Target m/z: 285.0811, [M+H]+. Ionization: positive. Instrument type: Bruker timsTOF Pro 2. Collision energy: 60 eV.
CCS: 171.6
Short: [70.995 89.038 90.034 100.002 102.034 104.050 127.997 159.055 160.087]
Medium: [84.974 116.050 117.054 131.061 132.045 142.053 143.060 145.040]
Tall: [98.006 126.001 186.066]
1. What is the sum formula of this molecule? C14H12N4OS
2. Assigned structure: Cc1nc(C(=O)Nc2cccc(-c3ncc[nH]3)c2)cs1
